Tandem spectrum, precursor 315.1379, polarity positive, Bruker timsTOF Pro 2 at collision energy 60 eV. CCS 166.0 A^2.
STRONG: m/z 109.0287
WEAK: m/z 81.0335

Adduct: [M+H]+
Neutral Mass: 314.1300
Candidate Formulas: C22H18O2 (-0.2 ppm), C14H22N2O4S (+1.9 ppm), C9H17F3N6O3 (-2.5 ppm), C16H24Cl2N2 (-3.3 ppm), C14H22F4OS (-6.8 ppm); 47 CHNOPSFCl formulas within 10 ppm
Formula: C14H22N2O4S
Fragments: 109.0287 C6H5O2+
Smiles: Cc1occc1C(=O)N1CCCCC1CCNS(C)(=O)=O
Name: N-{2-[1-(2-methylfuran-3-carbonyl)piperidin-2-yl]ethyl}methanesulfonamide
